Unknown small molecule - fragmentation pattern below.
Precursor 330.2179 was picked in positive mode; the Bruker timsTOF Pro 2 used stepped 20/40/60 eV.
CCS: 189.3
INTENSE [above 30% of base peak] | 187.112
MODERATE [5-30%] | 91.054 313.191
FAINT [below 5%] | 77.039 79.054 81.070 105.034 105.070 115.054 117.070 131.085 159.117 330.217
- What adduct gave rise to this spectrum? [M+H]+
- Exact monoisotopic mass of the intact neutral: 329.2103
- Formula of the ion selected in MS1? C19H28N3O2+
- Key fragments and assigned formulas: 313.191 C19H25N2O2+, 187.112 C13H15O+, 117.070 C9H9+, 105.034 C7H5O+, 91.054 C7H7+
- Fragment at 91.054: C7H7+
- Which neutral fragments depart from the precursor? H3N (ammonia) to 313.191
- Indicative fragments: 105.034 = benzoyl; 91.054 = benzyl/tropylium
- Formula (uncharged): C19H27N3O2
- Rings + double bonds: 8
- Notes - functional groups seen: amide, urea, benzene ring, piperidine
- Structural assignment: NC(=O)N1CCC(NC(=O)c2ccc(C3CCCCC3)cc2)CC1
